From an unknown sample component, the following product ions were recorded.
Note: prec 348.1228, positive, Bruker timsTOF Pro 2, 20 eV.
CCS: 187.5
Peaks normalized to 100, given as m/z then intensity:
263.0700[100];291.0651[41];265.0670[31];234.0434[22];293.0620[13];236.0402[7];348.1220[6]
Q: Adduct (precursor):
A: [M+H]+
Q: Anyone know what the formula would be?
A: C16H18ClN5O2
Q: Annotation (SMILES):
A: CCN1CN(C(=O)Nc2nn(-c3ccccc3Cl)cc2C)CC1=O
